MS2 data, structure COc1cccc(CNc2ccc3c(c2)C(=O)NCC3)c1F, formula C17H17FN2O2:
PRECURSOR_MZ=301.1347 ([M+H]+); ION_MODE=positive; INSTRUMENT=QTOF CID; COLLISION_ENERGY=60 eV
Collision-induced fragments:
Mz = [109.045,139.056,96.038,83.030,124.032,91.055,77.039,105.034,123.025,95.030,89.039,118.065,117.057,105.058,104.050,134.060];
intensity = [100,82,74,46,23,22,21,17,9,7,6,6,5,4,3,3];
ann = ["C7H6F+","C8H8FO+","C6H5F+","C5H4F+","C7H5FO+","","","","C7H4FO+","C6H4F+","","C8H8N+","C8H7N+","","","C8H8NO+"]
Collision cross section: 167.2
